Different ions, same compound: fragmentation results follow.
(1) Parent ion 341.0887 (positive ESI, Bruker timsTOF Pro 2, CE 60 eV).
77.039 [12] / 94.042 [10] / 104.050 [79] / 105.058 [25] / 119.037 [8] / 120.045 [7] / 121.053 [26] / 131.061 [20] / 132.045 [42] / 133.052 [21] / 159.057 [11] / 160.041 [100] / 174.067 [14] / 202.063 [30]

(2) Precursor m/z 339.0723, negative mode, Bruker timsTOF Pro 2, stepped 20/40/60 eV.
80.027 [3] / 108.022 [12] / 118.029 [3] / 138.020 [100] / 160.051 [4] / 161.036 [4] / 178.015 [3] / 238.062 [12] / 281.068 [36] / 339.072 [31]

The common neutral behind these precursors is 340.0814 from 341.0887 as [M+H]+, 340.0796 from 339.0723 as [M-H]-.
Formula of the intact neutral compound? C16H12N4O5
MS2 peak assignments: from the [M+H]+ precursor, 202.063 C10H8N3O2+, 174.067 C9H8N3O+, 132.045 C8H6NO+, 105.058 C7H7N+, 104.050 C7H6N+
Canonical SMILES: O=C(COc1cccc([N+](=O)[O-])c1)Nc1cccc(-c2nnco2)c1
